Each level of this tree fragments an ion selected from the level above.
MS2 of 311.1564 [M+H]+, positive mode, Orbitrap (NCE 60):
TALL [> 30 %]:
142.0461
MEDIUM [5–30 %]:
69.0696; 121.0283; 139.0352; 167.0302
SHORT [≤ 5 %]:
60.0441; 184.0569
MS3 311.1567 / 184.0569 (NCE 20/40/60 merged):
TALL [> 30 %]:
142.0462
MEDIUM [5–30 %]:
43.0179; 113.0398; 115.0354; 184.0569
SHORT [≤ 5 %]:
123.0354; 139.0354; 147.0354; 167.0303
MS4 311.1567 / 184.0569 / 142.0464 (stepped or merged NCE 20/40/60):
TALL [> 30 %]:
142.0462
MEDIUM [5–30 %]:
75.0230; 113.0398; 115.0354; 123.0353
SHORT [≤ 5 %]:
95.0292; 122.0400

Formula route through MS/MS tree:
C16H21F2N2O2+, minus C7H13NO gives C9H8F2NO+, minus C2H2O gives C7H6F2N+
FORMULA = C16H20F2N2O2
SMILES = CC(=O)NC(CC(=O)NC1CCCC1)c1c(F)cccc1F
